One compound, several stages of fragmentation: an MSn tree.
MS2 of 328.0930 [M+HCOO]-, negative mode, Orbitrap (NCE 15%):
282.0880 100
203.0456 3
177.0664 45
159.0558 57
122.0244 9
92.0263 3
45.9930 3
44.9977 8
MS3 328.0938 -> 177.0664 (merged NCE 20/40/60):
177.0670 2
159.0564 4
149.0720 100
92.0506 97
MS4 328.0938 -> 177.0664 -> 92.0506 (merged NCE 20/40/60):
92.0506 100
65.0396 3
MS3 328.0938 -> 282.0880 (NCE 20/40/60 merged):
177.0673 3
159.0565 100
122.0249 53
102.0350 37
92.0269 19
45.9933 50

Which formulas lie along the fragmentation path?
C16H14N3O5- -(C7H5NO3)-> C9H9N2O2- -(C3H3NO2)-> C6H6N-
C16H14N3O5- -(CH2O2)-> C15H12N3O3-
Q: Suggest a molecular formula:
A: C15H13N3O3
Q: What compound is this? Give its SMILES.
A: CN1C(=O)c2ccccc2NC1c1ccc([N+](=O)[O-])cc1
